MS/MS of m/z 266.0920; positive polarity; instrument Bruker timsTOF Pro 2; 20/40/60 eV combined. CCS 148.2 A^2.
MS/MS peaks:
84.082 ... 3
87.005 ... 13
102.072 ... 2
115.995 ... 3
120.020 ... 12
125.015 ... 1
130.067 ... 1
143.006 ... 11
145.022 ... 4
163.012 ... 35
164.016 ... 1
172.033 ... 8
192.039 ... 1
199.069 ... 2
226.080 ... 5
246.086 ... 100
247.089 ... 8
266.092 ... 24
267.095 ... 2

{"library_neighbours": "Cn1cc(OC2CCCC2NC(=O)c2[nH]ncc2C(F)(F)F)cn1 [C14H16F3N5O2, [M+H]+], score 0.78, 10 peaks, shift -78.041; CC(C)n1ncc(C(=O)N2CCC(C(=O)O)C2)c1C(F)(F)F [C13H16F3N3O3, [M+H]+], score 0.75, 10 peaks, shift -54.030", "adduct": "[M+H]+", "formula": "C10H11F4N3O", "diagnostic_ions": "84.082 = tetrahydropyridinium (piperidine type)", "rdbe": "5", "name": "4-fluoro-1-[4-(trifluoromethyl)-1H-pyrazole-5-carbonyl]piperidine", "smiles": "C1CC(F)CCN1C(=O)c1[nH]ncc1C(F)(F)F"}
